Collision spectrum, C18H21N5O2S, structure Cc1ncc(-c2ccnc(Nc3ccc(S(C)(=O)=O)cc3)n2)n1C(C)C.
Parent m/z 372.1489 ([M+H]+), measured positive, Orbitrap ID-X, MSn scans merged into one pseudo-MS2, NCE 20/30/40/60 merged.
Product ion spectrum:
330.1021 100
251.1168 66
250.1090 61
134.0711 21
372.1493 15
283.1071 4
266.1040 2
108.0553 2
135.0788 2
157.0761 2
